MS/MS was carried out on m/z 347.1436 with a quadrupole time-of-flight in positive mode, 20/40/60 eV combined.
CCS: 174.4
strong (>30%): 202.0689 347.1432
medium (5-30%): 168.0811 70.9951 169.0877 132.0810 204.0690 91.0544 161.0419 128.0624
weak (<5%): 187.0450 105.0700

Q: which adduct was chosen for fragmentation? [M+H]+
Which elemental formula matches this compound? C18H22N2O3S
Inferred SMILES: c1ccc(CCc2nc(CN3CCOC(C(=O)OC)C3)cs2)cc1
